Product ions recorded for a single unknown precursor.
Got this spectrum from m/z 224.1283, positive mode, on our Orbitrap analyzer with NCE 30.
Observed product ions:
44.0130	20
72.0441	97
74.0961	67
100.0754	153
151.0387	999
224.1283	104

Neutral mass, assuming [M+H]+: 224.1283 - 1.0073 = 223.1210 Da.
The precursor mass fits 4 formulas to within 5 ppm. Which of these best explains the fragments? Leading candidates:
C12H17NO3 +0.8 ppm, 100%
C10H19F2NS +1.8 ppm, 80%
C9H18FNO4 -4.3 ppm, 25%
C7H18ClN5O +4.6 ppm, 25%
Evidence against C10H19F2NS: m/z 100.0754 is matched only by C5H10NO+ from C12H17NO3.
C12H17NO3 explains the most fragment signal, so it is taken as the formula (+0.8 ppm, 5 rings plus double bonds).
The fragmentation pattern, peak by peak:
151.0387 C8H7O3+, loss of diethylamine (C4H11N)
100.0754 C5H10NO+, loss of C7H8O2
74.0961 C4H12N+, loss of C8H6O3
72.0441 C3H6NO+, loss of C9H12O2
Give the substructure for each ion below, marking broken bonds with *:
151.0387 *C(=O)c1ccc(O)c(OC)c1
100.0754 *C(=O)N(CC)CC
74.0961 *N(CC)CC
The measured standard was Ethamivan (C12H17NO3), SMILES CCN(CC)C(=O)c1ccc(O)c(OC)c1.
